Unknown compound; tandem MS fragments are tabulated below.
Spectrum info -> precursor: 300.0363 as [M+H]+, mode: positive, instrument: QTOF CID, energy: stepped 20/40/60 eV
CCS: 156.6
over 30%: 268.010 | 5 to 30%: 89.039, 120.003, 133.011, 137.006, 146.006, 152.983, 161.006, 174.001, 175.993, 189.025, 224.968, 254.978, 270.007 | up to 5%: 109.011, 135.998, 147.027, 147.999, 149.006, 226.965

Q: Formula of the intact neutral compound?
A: C12H13NO4S2
Q: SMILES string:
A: COC(=O)c1sc2ccccc2c1S(=O)(=O)N(C)C
